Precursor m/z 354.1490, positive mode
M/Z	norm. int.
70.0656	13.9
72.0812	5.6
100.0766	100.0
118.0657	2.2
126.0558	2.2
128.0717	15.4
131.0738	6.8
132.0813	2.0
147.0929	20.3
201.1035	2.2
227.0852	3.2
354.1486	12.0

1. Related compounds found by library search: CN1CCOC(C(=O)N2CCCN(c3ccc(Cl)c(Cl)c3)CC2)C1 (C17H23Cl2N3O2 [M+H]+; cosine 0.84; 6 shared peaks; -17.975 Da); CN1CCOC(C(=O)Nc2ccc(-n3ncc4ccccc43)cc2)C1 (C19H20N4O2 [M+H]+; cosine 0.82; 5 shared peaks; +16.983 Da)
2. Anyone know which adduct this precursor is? [M+H]+
3. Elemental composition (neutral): C16H23N3O4S
4. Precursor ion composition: C16H24N3O4S+
5. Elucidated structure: CN1CCOC(C(=O)N2CCN(S(C)(=O)=O)c3ccccc3C2)C1
6. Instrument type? Bruker timsTOF Pro 2
7. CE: 40 eV
8. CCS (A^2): 174.8
